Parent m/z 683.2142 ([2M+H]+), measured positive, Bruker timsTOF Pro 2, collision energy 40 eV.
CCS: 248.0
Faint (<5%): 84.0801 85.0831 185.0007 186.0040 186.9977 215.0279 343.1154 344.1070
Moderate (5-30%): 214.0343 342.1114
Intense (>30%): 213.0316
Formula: C16H20ClNO5
Smiles: CCOc1c(Cl)cc(C(=O)N2CCCCC2C(=O)O)cc1OC
Name: 1-(3-chloro-4-ethoxy-5-methoxybenzoyl)piperidine-2-carboxylic acid
